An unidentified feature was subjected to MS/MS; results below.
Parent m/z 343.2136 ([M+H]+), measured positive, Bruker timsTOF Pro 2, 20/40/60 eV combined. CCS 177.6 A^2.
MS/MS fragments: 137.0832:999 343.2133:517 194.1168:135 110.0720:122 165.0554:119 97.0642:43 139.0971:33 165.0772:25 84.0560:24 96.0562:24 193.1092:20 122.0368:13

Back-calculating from [M+H]+, 343.2136 - 1.0073 yields a neutral mass of 342.2063 Da.
Formula: C19H26N4O2, +2.2 ppm, RDBE 9 (one of 33 candidates at 10 ppm).
Interpreting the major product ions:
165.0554 C12H7N+, loss of C7H20N3O2
139.0971 C6H11N4+, loss of C13H16O2
137.0832 C6H9N4+, loss of C13H18O2
110.0720 C5H8N3+, loss of C14H19NO2
97.0642 C6H9O+, loss of C13H18N4O
Fragment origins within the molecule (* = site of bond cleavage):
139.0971 *N1CCn2c(C)nnc2C1
137.0832 *N1CCn2c(C)nnc2C1
The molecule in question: 2-[2-methyl-5-(propan-2-yl)phenoxy]-1-{3-methyl-5H,6H,7H,8H-[1,2,4]triazolo[4,3-a]pyrazin-7-yl}propan-1-one (C19H26N4O2), SMILES Cc1ccc(C(C)C)cc1OC(C)C(=O)N1CCn2c(C)nnc2C1.
